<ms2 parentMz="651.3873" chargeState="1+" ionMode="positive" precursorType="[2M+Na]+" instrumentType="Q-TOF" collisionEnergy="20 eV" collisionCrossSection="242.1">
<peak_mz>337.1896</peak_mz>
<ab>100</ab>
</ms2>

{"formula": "C19H26N2O2", "precursor_ion": "C38H52N4NaO4+"}
